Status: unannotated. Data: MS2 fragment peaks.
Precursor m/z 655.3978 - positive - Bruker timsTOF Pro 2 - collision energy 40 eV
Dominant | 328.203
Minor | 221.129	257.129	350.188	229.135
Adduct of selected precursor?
[2M+H]+
Predicted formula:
C19H25N3O2
In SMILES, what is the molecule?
N#CC1CCCC(Nc2cccc(OCC(=O)N3CCCC3)c2)C1
